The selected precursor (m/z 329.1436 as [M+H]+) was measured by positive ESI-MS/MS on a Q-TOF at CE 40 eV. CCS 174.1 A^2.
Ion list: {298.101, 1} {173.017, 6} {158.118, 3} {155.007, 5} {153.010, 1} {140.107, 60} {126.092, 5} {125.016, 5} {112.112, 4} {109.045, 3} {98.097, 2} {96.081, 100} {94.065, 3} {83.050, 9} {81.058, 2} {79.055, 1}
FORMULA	C16H22ClFN2O2
SMILES	CN1CCC(CC(=O)NC(CO)c2cccc(Cl)c2F)CC1
NAME	N-[1-(3-chloro-2-fluorophenyl)-2-hydroxyethyl]-2-(1-methylpiperidin-4-yl)acetamide
